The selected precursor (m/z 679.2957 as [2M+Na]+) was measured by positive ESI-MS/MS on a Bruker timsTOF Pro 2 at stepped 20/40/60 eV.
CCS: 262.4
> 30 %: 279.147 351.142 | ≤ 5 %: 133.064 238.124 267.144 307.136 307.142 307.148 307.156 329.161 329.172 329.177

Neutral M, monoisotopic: 328.1535. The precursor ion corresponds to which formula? C34H40N8NaO6+. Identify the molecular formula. C17H20N4O3. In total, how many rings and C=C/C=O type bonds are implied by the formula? 10. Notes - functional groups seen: carboxylic acid, amide, benzene ring, piperidine. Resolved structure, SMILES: Cc1ccc(C(=O)N2CCCC(n3cc(C(=O)O)nn3)C2)cc1C.
